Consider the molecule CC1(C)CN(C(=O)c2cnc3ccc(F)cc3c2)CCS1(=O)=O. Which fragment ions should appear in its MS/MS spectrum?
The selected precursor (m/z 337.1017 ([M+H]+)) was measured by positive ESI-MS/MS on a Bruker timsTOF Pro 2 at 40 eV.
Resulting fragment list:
mz,intensity
98.097,3
146.041,18
148.056,12
161.065,9
174.036,13
174.072,2
176.052,100
188.051,3
202.060,3
203.063,2
217.078,15
229.078,5
245.109,3
271.125,6
337.102,32
